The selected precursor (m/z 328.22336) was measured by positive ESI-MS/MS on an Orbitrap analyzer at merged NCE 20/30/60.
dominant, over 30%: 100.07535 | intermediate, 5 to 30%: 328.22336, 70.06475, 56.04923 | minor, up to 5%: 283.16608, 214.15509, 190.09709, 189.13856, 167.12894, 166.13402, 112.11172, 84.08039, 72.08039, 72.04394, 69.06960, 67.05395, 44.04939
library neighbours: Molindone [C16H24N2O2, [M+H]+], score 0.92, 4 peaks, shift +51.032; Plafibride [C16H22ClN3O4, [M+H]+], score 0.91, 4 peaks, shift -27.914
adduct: [M+H]+
candidate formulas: C16H29N3O4 (+0.8 ppm), C14H31F2N3OS (+1.5 ppm), C10H30N7O3P (+4.0 ppm); 8 CHNOPSFCl formulas within 5 ppm
formula: C16H29N3O4
precursor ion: C16H30N3O4+
fragments: 100.07535 C5H10NO+; 72.08039 C4H10N+; 70.06475 C4H8N+; 56.04923 C3H6N+
groups: carboxylic acid, amide, tertiary amine, piperazine, morpholine
smiles: CC(C)CC(C(=O)O)N1CCN(C(=O)CN2CCOCC2)CC1
